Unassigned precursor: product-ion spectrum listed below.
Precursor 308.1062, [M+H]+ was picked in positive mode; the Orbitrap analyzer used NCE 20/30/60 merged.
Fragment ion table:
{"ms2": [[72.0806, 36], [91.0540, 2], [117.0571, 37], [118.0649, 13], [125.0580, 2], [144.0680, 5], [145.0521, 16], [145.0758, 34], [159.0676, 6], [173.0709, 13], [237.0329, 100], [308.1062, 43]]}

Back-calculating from [M+H]+, 308.1062 - 1.0073 yields a neutral mass of 307.0989 Da.
Accurate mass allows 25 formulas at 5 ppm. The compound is C14H17N3O3S (-0.5 ppm, 8 rings plus double bonds).
Which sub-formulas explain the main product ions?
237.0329 C10H9N2O3S+, loss of pyrrolidine (C4H9N)
173.0709 C10H9N2O+, loss of C4H9NO2S
145.0758 C9H9N2+, loss of C5H9NO3S
145.0521 C9H7NO+, loss of C5H11N2O2S
118.0649 C8H8N+, loss of C6H10N2O3S
117.0571 C8H7N+, loss of C6H11N2O3S
72.0806 C4H10N+, loss of C10H8N2O3S
Fragmentation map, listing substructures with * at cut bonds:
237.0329 *S(=O)(=O)NCc1ccc(-c2ccco2)nc1
173.0709 *NCc1ccc(-c2ccco2)nc1
145.0521 *c1ccc(-c2ccco2)nc1
72.0806 *N1CCCC1
Result: N-((6-(furan-2-yl)pyridin-3-yl)methyl)pyrrolidine-1-sulfonamide | C14H17N3O3S | O=S(=O)(NCc1ccc(-c2ccco2)nc1)N1CCCC1
